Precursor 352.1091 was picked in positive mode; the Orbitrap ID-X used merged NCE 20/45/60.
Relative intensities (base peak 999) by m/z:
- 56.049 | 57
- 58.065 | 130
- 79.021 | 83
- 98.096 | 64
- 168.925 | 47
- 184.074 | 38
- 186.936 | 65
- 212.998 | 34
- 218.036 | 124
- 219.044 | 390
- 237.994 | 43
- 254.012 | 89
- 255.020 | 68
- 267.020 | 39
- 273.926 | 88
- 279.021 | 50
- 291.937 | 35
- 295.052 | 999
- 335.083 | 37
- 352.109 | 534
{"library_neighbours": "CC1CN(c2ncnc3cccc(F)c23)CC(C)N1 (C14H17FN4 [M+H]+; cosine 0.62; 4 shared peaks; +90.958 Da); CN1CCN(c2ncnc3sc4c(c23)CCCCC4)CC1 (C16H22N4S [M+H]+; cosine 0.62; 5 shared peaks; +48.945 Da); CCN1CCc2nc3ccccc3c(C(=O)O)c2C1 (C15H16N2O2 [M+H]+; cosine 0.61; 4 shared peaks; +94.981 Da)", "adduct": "[M+H]+", "formula": "C16H19Cl2N5", "fragments": "295.052 C13H13Cl2N4+, 255.020 C10H9Cl2N4+, 254.012 C10H8Cl2N4+, 219.044 C10H8ClN4+, 218.036 C10H7ClN4+, 98.096 C6H12N+, 58.065 C3H8N+, 56.049 C3H6N+", "class": "Pyrimidines and pyrimidine derivatives", "groups": "secondary amine, benzene ring, piperazine, pyrimidine, aryl chloride", "smiles": "CC1CN(c2ncc(-c3cccc(Cl)c3Cl)c(N)n2)CC(C)N1"}
